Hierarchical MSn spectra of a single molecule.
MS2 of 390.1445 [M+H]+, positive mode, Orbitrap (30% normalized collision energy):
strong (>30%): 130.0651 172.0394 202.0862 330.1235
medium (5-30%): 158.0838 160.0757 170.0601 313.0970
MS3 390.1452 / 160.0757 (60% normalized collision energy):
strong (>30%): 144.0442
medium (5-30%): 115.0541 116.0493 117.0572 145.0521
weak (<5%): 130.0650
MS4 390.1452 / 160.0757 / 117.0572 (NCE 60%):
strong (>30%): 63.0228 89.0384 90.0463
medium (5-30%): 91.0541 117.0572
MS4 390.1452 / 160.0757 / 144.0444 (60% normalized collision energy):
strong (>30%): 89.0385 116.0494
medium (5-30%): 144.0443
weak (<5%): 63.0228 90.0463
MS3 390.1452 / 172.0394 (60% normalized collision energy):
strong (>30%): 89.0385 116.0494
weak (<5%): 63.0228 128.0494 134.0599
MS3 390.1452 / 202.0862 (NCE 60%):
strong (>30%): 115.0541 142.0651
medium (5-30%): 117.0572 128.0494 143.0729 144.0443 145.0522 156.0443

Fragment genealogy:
C22H20N3O4+, minus C12H10N2O3 gives C10H10NO+, minus C2H3O gives C8H7N+
C22H20N3O4+, minus C12H10N2O3 gives C10H10NO+, minus CH4 gives C9H6NO+
C22H20N3O4+, minus C12H14N2O2 gives C10H6NO2+
C22H20N3O4+, minus C10H8N2O2 gives C12H12NO2+
formula	C22H19N3O4
class	Organic acids and derivatives > Carboxylic acids and derivatives
smiles	COC(=O)C(Cc1c[nH]c2ccccc12)NC(=O)c1cc(=O)[nH]c2ccccc12
